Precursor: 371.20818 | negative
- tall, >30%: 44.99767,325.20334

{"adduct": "[M+HCOO]-", "formula": "C19H26N4O", "fragments": "325.20334 C19H25N4O-", "smiles": "Cc1cccc(C)c1NC(=O)c1cnn(CCN2CCCCC2)c1", "instrument": "Orbitrap ID-X", "collision_energy": "NCE 20"}
